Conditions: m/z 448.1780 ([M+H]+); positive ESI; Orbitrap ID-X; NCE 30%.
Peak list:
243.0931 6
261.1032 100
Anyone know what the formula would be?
C24H22FN5O3
Anyone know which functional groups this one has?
amide, imide, urea, benzene ring, pyrazole, aryl fluoride
Which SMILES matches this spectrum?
c1(C2(C)NC(=O)NC2=O)cccc(NC(=O)c2nn(-c3ccc(C)cc3F)c3c2CCC3)c1
